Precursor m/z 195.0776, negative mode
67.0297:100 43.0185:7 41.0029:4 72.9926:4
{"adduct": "[M-H]-", "formula": "C9H12N2O3", "groups": "carboxylic acid; imidazole", "smiles": "O=C(O)C1CCC(Cn2ccnc2)O1", "instrument": "Orbitrap ID-X", "collision_energy": "60% (normalized)"}
